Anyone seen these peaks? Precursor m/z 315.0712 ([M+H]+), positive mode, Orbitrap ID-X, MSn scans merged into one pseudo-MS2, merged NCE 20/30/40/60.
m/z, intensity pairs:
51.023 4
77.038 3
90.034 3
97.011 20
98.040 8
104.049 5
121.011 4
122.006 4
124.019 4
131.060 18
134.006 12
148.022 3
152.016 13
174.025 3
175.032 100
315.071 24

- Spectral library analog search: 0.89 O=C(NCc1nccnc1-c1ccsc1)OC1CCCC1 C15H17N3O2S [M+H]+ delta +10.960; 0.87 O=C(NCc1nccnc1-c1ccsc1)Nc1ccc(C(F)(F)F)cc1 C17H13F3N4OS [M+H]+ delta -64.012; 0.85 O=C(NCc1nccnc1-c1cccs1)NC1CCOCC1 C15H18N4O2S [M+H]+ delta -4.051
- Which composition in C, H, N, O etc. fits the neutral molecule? C15H11FN4OS
- Functional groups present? amide; pyridine; thiophene; aryl fluoride
- Suggested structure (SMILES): O=C(NCc1nccnc1-c1cccs1)c1ccncc1F
